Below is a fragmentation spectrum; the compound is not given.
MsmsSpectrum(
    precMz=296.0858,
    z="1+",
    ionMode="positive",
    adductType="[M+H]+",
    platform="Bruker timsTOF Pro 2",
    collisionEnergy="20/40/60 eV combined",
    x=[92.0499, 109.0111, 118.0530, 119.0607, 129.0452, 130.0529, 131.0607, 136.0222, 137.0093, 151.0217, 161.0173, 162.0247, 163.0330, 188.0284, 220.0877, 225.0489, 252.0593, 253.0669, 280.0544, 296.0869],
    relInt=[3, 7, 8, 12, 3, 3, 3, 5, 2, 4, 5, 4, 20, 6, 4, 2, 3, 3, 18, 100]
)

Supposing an [M+H]+ ion, M works out to 296.0858 - 1.0073 = 295.0785 Da.
For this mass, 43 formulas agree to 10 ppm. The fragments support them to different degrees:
C10H12F3N3O4 +1.8 ppm, 76%
C13H14FN3O2S -1.9 ppm, 76%
C16H13N3OS +2.0 ppm, 98%
C11H13F4N3S +6.4 ppm, 81%
C9H10FN9S +7.2 ppm, 94%
Chosen: C16H13N3OS. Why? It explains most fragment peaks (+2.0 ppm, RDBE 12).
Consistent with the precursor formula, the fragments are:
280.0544 C15H10N3OS+, loss of CH4
252.0593 C14H10N3S+, loss of C2H4O
188.0284 C9H6N3S+, loss of C7H8O
Parts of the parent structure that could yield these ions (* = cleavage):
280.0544 *Oc1cccc(-c2nc(C=Cc3ccncn3)cs2)c1
188.0284 *c1nc(C=Cc2ccncn2)cs1
Conclusion: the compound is COc1cccc(-c2nc(C=Cc3ccncn3)cs2)c1, formula C16H13N3OS.
